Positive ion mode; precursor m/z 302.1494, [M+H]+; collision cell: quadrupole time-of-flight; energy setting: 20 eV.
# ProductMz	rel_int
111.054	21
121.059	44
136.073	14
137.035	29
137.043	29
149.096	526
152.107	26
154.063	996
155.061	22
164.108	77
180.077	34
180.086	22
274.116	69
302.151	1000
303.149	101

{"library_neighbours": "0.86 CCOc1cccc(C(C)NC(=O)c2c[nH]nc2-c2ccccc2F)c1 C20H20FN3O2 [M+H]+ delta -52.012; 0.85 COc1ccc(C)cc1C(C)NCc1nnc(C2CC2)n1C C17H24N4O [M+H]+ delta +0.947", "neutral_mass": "301.1426", "candidate_formulas": "C16H19N3O3 (-1.7 ppm), C11H19F4N3O2 (+2.6 ppm), C9H24FN5OS2 (+5.0 ppm); 28 CHNOPSFCl formulas within 10 ppm", "formula": "C16H19N3O3", "fragments": "274.116 C14H16N3O3+, 180.077 C8H10N3O2+, 164.108 C10H14NO+, 154.063 C6H8N3O2+, 149.096 C10H13O+", "smiles": "CCOc1ccc(C(C)NC(=O)c2ccc(=O)n(C)n2)cc1"}
